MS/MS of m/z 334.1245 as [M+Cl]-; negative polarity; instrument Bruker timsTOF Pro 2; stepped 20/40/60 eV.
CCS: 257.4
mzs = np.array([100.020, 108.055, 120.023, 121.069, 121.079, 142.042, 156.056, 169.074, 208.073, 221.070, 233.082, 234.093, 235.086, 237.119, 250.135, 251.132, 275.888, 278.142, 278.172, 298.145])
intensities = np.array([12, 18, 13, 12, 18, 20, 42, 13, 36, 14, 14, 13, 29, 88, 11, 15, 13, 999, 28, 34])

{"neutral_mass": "299.1546", "candidate_formulas": "C16H18FN5 (+1.6 ppm), C15H23ClFN3 (-4.5 ppm), C13H24F3NOS (+6.8 ppm); 24 CHNOPSFCl formulas within 10 ppm", "formula": "C16H18FN5", "smiles": "Cc1nc(C2CCCCN2Cc2ccc(C#N)cc2F)n[nH]1"}
